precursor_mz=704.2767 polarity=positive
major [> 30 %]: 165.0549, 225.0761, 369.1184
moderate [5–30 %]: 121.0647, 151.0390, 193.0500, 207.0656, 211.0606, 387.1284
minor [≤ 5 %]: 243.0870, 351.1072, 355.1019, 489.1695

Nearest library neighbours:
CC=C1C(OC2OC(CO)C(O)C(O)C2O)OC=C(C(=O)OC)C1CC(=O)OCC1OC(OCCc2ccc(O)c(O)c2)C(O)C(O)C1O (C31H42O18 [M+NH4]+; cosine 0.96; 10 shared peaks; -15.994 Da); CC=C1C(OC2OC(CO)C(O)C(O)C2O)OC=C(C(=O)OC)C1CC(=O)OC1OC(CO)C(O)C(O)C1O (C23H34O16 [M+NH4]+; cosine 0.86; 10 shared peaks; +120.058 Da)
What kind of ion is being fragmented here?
[M+NH4]+
What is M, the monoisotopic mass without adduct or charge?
686.2422
Best-fit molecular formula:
C31H42O17
NP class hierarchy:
Terpenoids; Monoterpenoids; Secoiridoid monoterpenoids
Q: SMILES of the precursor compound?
CC=C1C(OC2OC(CO)C(O)C(O)C2O)OC=C(C(=O)OC)C1CC(=O)OCC1OC(OCCc2ccc(O)cc2)C(O)C(O)C1O
Name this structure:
Nuezhenide
Which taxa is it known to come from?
Ligustrum lucidum, Ligustrum japonicum, among others
Instrument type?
Orbitrap ID-X
Which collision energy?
NCE 15%
